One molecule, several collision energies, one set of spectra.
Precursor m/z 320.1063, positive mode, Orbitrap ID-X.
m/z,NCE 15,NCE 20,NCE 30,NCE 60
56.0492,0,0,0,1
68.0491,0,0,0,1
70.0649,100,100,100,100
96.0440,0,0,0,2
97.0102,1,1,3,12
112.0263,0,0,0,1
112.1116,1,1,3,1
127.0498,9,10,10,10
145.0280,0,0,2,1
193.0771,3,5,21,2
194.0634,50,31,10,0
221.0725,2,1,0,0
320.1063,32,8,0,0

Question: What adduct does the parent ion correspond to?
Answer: [M+H]+
Question: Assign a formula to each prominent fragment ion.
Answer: 194.0634 C10H12NOS+; 127.0498 C5H7N2O2+; 97.0102 C5H5S+; 70.0649 C4H8N+
Question: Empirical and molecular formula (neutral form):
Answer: C15H17N3O3S
Question: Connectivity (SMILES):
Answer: COc1nccnc1OC1CCN(C(=O)Cc2ccsc2)C1
